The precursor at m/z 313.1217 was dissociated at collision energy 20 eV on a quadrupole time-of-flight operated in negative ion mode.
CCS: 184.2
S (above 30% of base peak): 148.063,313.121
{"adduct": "[M-H]-", "formula": "C15H15FN6O", "fragments": "148.063 C6H6N5-", "smiles": "Cc1cc(NCCNC(=O)c2cccc(F)c2)n2ncnc2n1"}
